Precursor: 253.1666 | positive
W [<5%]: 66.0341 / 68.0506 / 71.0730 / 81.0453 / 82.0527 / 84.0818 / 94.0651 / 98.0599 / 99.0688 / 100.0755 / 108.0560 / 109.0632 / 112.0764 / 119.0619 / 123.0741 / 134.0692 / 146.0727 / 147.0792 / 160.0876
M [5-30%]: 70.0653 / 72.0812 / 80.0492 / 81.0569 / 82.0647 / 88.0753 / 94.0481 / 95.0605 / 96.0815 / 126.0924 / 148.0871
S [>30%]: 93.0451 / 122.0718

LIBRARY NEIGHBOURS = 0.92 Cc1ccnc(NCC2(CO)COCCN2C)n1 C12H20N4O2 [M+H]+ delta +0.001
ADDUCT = [M+H]+
CANDIDATE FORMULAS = C12H20N4O2 (+2.8 ppm), C10H25N2O3P (-3.8 ppm), C7H21ClN8 (+6.2 ppm), C11H24O6 (+8.1 ppm); 6 CHNOPSFCl formulas within 10 ppm
FORMULA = C12H20N4O2
FRAGMENTS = 122.0718 C6H8N3+, 93.0451 C5H5N2+, 82.0647 C5H8N+
RDBE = 5
SMILES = Cc1cnc(NCC2(CO)COCCN2C)nc1
INSTRUMENT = Bruker timsTOF Pro 2
COLLISION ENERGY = 60 eV
CCS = 155.0
